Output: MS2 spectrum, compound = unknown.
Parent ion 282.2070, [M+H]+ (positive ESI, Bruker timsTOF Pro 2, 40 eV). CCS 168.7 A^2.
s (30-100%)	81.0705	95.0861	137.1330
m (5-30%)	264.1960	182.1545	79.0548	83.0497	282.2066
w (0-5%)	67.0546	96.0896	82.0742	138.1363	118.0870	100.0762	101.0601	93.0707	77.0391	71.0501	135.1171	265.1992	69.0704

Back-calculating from [M+H]+, 282.2070 - 1.0073 yields a neutral mass of 281.1997 Da.
The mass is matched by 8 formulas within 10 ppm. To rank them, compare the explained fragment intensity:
C16H27NO3 +2.2 ppm, 96%
C14H24FN5 -6.6 ppm, 86%
C9H24FN7O2 +7.7 ppm, 12%
Since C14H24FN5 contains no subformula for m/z 264.1960, and C16H27NO3 yields C16H26NO2+, the latter is preferred.
Formula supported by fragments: C16H27NO3, +2.2 ppm, RDBE 4.
Identify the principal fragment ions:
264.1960 C16H26NO2+, loss of water (H2O)
182.1545 C11H20NO+, loss of C5H8O2
137.1330 C10H17+, loss of C6H11NO3
95.0861 C7H11+, loss of C9H17NO3
81.0705 C6H9+, loss of C10H19NO3
The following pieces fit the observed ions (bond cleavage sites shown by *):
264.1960 *CC1(NC(=O)C2CCCC3CCCCC32)CCOC1
182.1545 *NC(=O)C1CCCC2CCCCC21
137.1330 *C1CCCC2CCCCC12
95.0861 *CC1CCCCC1*
ID: O=C(NC1(CO)CCOC1)C1CCCC2CCCCC21  FORMULA: C16H27NO3
